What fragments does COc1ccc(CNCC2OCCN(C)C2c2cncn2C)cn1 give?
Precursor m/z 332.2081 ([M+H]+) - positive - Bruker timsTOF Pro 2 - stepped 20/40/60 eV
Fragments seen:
83.061  27
108.045  16
112.076  16
122.061  60
125.072  31
151.088  62
182.130  100
332.209  72
